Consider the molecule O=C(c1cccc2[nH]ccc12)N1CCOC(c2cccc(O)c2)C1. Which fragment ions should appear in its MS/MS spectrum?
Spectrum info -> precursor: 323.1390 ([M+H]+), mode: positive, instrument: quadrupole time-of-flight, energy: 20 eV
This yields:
(144.0449 : 100) "C9H6NO+"|(188.0712 : 3) "C11H10NO2+"|(206.0820 : 7) "C11H12NO3+"|(236.1076 : 8)|(250.0872 : 7)|(262.0869 : 2) "C17H12NO2+"|(305.1294 : 10) "C19H17N2O2+"|(323.1398 : 53) "C19H19N2O3+"
